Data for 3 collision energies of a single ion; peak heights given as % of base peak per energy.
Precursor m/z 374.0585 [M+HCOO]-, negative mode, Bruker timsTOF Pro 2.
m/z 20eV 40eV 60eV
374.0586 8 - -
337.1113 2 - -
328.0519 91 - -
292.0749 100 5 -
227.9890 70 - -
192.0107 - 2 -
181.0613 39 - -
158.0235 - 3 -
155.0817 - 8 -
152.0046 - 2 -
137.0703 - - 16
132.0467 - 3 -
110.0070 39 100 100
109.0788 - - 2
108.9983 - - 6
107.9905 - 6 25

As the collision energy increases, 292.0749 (C13H14N3O3S-) gives way to 110.0070 (C5H4NS-) as the dominant ion.
Question: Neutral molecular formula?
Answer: C13H16ClN3O3S
Question: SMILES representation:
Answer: O=C(NCCCN1C(=O)CCC1=O)NCc1ccc(Cl)s1
